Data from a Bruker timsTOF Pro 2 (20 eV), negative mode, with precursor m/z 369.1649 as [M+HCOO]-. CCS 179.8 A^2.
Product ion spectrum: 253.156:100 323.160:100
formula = C14H23F3N2O3
name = 2-(2-oxoazocan-1-yl)-N-(1,1,1-trifluoro-2-hydroxypentan-3-yl)acetamide
smiles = O=C1CCCCCCN1CC(=O)NC(CC)C(O)C(F)(F)F
